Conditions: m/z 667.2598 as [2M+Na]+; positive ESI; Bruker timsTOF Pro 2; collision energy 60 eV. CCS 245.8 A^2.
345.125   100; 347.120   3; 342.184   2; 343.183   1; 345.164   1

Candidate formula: C16H22N2O3S
Precursor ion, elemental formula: C32H44N4NaO6S2+
Fragment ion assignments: 345.125 C16H22N2NaO3S+
